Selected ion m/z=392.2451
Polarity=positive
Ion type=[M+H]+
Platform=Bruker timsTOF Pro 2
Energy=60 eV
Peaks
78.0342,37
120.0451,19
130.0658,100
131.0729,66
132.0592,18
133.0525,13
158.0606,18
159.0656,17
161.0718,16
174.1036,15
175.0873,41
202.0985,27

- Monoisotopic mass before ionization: 391.2372
- Chemical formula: C23H29N5O
- Functional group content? tertiary amine, aniline nitrogen, benzene ring, pyridine, piperazine, pyrazole
- In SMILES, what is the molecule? Cc1cccc(N2CCN(Cc3c(C)nn(C)c3Oc3cccnc3)CC2)c1C
